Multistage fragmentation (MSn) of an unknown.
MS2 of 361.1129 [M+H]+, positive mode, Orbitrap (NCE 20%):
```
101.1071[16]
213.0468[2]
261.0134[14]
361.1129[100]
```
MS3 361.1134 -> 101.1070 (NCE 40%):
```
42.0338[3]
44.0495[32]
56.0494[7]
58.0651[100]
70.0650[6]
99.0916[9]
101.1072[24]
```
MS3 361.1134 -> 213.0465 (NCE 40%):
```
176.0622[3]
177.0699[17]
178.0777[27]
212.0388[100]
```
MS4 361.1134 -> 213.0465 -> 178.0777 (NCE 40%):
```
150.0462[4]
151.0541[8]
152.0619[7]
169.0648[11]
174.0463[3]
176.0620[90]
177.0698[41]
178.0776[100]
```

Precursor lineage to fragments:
C19H22ClN2OS+ -(C14H9ClOS)-> C5H13N2+
C19H22ClN2OS+ -(C5H12N2OS)-> C14H10Cl+ -(Cl)-> C14H10+
What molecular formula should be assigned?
C19H21ClN2OS
Which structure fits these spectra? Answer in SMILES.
CN1CCN(C2Cc3ccccc3[S+]([O-])c3ccc(Cl)cc32)CC1
Annotated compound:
1-(8-chloro-5-oxido-10,11-dihydrodibenzo[b,f]thiepin-10-yl)-4-methylpiperazine
